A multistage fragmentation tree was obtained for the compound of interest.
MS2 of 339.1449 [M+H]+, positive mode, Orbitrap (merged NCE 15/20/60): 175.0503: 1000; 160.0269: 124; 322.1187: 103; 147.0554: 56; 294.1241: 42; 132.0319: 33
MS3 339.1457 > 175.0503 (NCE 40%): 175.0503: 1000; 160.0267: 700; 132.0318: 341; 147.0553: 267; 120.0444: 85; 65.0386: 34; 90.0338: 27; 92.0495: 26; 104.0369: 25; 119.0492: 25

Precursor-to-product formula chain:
C18H19N4O3+ -(C9H12N2O)-> C9H7N2O2+
- Formula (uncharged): C18H18N4O3
- Deduced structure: COc1ccn2ncc(C(=O)NC(Cc3ccccc3)C(N)=O)c2c1
